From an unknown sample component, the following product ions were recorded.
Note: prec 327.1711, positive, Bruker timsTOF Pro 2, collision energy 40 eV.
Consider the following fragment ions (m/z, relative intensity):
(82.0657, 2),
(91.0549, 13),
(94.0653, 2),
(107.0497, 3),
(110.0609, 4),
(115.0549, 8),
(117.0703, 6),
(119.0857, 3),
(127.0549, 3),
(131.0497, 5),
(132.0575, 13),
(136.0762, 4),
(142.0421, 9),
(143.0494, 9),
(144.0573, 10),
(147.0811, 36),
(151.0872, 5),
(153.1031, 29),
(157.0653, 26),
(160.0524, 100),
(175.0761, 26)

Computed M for [M+H]+: 327.1711 - 1.0073 = 326.1638
Q: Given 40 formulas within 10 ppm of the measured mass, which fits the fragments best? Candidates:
C19H22N2O3 +2.4 ppm, 100%
C14H23ClN6O +5.0 ppm, 88%
C13H23N6O2P +5.6 ppm, 100%
C12H19FN8O2 +7.1 ppm, 100%
Result: C19H22N2O3 (+2.4 ppm, RDBE 10). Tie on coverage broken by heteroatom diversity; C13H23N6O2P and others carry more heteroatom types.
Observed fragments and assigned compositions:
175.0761 C11H11O2+, loss of C8H12N2O
160.0524 C10H8O2+, loss of C9H15N2O
157.0653 C11H9O+, loss of C8H14N2O2
153.1031 C8H13N2O+, loss of C11H10O2
147.0811 C10H11O+, loss of C9H12N2O2
Possible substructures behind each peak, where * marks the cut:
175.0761 *C(=O)C1CC1c1ccc(OC)cc1
160.0524 *Oc1ccc(C2CC2C(*)=O)cc1
153.1031 *N1CCC(c2ncco2)CC1
147.0811 *C1CC1c1ccc(OC)cc1
Structure: c1(C2CC2C(=O)N2CCC(c3ncco3)CC2)ccc(OC)cc1 (C19H22N2O3).
